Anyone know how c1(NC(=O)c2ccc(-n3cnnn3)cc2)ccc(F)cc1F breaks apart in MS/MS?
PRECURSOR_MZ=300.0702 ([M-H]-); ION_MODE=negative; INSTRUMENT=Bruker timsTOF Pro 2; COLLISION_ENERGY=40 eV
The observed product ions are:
142.0412 : 100 | 117.0461 : 66 | 252.0595 : 38 | 136.0209 : 26 | 232.0516 : 24 | 181.0410 : 17 | 128.0320 : 11 | 89.0042 : 7 | 225.0451 : 7 | 115.0309 : 6 | 116.0380 : 5 | 88.0198 : 5 | 223.0552 : 3 | 132.0323 : 3 | 90.0363 : 2
Ion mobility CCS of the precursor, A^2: 165.7
